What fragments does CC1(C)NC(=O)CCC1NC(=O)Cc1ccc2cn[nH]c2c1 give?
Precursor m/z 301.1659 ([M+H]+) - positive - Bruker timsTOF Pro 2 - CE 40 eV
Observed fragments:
131.061 100 C8H7N2+
126.092 74 C7H12NO+
159.056 42 C9H7N2O+
84.081 10 C5H10N+
125.108 8 C7H13N2+
98.097 7 C6H12N+
83.086 5 C6H11+
109.066 4 C7H9O+
143.119 3 C7H15N2O+
77.040 3 C6H5+
104.050 2
81.071 2 C6H9+
